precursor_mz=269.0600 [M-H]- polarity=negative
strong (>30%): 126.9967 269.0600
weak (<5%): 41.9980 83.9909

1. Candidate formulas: C11H14N2O4S (-0.6 ppm), C11H11F5O2 (-2.4 ppm), C8H12F2N2O6 (+3.5 ppm); 17 CHNOPSFCl formulas within 5 ppm
2. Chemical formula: C11H14N2O4S
3. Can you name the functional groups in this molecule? carboxylic acid, amide, thiazole
4. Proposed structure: O=C(NCC1(C(=O)O)CCOCC1)c1cscn1
5. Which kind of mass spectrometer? Orbitrap ID-X
6. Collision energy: NCE 20
